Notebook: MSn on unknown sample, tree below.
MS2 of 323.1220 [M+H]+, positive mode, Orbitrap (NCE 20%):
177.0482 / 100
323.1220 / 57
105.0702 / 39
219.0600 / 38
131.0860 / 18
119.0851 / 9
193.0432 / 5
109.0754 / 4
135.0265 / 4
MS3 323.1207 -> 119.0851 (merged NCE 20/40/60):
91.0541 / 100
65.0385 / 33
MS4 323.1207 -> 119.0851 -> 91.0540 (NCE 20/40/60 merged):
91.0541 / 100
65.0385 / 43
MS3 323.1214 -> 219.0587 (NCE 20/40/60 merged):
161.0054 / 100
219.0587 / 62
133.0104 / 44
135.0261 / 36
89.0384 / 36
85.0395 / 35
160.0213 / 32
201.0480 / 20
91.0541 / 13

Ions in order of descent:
C19H19N2OS+ -(C10H8N2OS)-> C9H11+ -(C2H4)-> C7H7+
C19H19N2OS+ -(C8H8)-> C11H11N2OS+
Formula: C19H18N2OS. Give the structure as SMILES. CC(CC=NNC(=O)c1csc2ccccc12)c1ccccc1.
